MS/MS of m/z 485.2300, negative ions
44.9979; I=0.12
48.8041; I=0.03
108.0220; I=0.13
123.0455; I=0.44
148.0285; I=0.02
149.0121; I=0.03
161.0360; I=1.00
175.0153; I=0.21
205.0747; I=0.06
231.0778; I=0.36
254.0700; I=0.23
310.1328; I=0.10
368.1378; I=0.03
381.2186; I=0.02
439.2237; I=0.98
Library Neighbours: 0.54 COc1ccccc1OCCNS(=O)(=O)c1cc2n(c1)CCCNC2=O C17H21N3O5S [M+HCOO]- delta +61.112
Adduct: [M+HCOO]-
Formula: C25H32N2O5
Precursor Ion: C26H33N2O7-
Neutral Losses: CH2O2 (formic acid from the adduct) to 439.2237
Smiles: COc1cccc(OCC(=O)Nc2ccc3c(c2)N(CCC(C)C)C(=O)C(C)(C)CO3)c1
Instrument: Orbitrap ID-X
Collision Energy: NCE 15/20/60 merged
